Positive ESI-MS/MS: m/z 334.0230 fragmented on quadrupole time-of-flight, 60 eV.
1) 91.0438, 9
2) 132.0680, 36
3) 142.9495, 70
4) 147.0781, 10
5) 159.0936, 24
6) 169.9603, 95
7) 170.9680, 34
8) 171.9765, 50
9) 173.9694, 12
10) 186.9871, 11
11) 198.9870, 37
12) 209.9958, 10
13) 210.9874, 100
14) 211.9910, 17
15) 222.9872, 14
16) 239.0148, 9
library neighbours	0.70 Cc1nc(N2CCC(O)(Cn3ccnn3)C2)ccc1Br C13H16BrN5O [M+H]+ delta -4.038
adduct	[M+H]+
formula	C11H16BrN3O2S
fragments	170.9680 C6H6BrN+, 169.9603 C6H5BrN+, 132.0680 C8H8N2+
groups	sulfonamide; pyridine; pyrrolidine; aryl bromide
smiles	O=S(C)(=O)NC1CCN(c2ccc(Br)c(C)n2)C1
